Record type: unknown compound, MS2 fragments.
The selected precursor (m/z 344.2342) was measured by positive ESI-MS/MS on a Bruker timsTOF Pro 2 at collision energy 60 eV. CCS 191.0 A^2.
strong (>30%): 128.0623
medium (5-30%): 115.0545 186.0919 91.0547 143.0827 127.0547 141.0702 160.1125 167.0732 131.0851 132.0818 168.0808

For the [M+H]+ case the neutral comes to 344.2342 - 1.0073 = 343.2269 Da.
20 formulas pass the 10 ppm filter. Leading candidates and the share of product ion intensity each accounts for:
C20H29N3O2 +2.8 ppm, 100%
C13H26FN9O +7.3 ppm, 61%
C15H27F2N7 -7.8 ppm, 65%
C25H29N -9.0 ppm, 86%
Peak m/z 186.0919 is consistent with C12H12NO+, a subformula of C20H29N3O2 but not of C25H29N.
Of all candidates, C20H29N3O2 explains the product ions best (+2.8 ppm, RDBE 8).
Diagnostic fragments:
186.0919 C12H12NO+, loss of C8H18N2O
167.0732 C12H9N+, loss of C8H21N2O2
160.1125 C11H14N+, loss of C9H16N2O2
141.0702 C11H9+, loss of C9H21N3O2
128.0623 C10H8+, loss of C10H22N3O2
127.0547 C10H7+, loss of C10H23N3O2
115.0545 C9H7+, loss of C11H23N3O2
Portions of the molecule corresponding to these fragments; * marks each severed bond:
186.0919 *C(=O)N1CCC=C(c2ccccc2)C1
160.1125 *N1CCC=C(c2ccccc2)C1
141.0702 *CCC=C(C*)c1ccccc1
The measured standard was N-{[4-(dimethylamino)oxan-4-yl]methyl}-5-phenyl-1,2,3,6-tetrahydropyridine-1-carboxamide (C20H29N3O2), SMILES CN(C)C1(CNC(=O)N2CCC=C(c3ccccc3)C2)CCOCC1.
